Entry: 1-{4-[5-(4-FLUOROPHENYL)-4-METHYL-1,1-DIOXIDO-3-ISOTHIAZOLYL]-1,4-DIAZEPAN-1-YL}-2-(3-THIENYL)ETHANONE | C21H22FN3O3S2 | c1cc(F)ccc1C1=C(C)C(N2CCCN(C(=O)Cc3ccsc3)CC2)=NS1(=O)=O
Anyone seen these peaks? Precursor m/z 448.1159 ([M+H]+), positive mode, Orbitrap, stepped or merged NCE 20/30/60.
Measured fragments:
strong (>30%): 97.0104 [C5H5S+] 324.1176 [C15H19FN3O2S+]
medium (5-30%): 99.0914 [C5H11N2+] 125.0052 [C6H5OS+] 189.0823 [C11H10FN2+] 217.1136 [C13H14FN2+] 281.0757 [C13H14FN2O2S+] 448.1156 [C21H23FN3O3S2+]
weak (<5%): 56.0493 [C3H6N+] 58.0649 [C3H8N+] 70.0649 [C4H8N+] 84.0805 [C5H10N+] 190.1026 232.1247
